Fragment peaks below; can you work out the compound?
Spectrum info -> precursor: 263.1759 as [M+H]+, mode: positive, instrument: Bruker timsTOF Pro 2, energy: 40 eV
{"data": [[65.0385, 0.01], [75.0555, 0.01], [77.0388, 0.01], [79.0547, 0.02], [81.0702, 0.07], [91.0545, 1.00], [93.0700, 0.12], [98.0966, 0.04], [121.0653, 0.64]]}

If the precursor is [M+H]+, then M = 263.1759 - 1.0073 = 262.1686 Da.
The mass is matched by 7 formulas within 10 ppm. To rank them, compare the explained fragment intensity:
C15H22N2O2 +1.9 ppm, 100%
C8H22N8S -0.7 ppm, 48%
C10H23ClN6 +5.2 ppm, 39%
Best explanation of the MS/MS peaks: C15H22N2O2 (+1.9 ppm, RDBE 6).
What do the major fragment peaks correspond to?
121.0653 C8H9O+, loss of C7H14N2O
98.0966 C6H12N+, loss of C9H11NO2
93.0700 C7H9+, loss of C8H14N2O2
91.0545 C7H7+, loss of C8H16N2O2
81.0702 C6H9+, loss of C9H14N2O2
Fragment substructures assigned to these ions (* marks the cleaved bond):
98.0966 *NCC1(*)CCCC1
81.0702 *CC1(*)CCCC1
Result: 2-amino-N-{[1-(2-methoxyphenyl)cyclopentyl]methyl}acetamide | C15H22N2O2 | COc1ccccc1C1(CNC(=O)CN)CCCC1
